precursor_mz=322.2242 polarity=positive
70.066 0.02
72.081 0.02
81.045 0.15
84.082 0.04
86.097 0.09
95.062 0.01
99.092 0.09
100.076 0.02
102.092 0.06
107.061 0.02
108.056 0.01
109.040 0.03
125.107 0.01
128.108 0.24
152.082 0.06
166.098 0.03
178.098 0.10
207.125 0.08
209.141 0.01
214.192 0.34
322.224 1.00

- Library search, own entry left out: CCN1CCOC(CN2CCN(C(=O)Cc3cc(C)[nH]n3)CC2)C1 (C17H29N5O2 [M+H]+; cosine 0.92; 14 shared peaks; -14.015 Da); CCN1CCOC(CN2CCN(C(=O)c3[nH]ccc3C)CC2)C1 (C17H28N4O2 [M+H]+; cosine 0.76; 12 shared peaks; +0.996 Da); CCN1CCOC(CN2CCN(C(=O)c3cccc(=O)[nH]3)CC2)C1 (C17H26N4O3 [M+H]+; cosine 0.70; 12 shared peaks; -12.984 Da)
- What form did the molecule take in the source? [M+H]+
- Formula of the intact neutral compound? C16H27N5O2
- Assign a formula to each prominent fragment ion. 214.192 C11H24N3O+, 178.098 C9H12N3O+, 128.108 C7H14NO+, 86.097 C5H12N+, 81.045 C4H5N2+
- Structure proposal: CCN1CCOC(CN2CCN(C(=O)Cc3ccn[nH]3)CC2)C1
- Instrument: Bruker timsTOF Pro 2
- Which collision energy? 20/40/60 eV combined
- CCS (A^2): 173.0
